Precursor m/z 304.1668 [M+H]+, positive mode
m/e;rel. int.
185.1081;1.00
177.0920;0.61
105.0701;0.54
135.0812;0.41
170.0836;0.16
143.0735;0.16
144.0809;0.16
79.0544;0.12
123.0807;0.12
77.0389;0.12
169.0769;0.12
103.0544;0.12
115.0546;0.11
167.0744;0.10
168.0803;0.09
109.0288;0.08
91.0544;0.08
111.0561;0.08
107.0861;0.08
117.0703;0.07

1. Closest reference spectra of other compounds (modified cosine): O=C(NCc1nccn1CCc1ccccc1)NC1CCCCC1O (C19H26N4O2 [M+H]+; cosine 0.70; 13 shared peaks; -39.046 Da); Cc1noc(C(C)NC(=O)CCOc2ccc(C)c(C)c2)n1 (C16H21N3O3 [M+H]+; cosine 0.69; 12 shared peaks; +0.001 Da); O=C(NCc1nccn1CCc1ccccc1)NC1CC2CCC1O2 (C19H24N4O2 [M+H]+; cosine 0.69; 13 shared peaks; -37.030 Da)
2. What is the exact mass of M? 303.1583
3. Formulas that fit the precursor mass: C16H21N3O3 (+4.1 ppm), C14H18FN7 (-4.1 ppm), C14H23F2N3S (+4.8 ppm), C11H19F2N7O (-7.9 ppm), C11H21F4N3O2 (+8.4 ppm); 22 CHNOPSFCl formulas within 10 ppm
4. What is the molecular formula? C16H21N3O3
5. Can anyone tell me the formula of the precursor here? C16H22N3O3+
6. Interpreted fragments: 177.0920 C11H13O2+, 135.0812 C9H11O+, 105.0701 C8H9+
7. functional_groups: amide, benzene ring
8. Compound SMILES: Cc1cc(C)cc(OCCC(=O)NC(C)c2nc(C)no2)c1
9. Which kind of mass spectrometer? Bruker timsTOF Pro 2
10. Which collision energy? stepped 20/40/60 eV
11. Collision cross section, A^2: 171.1
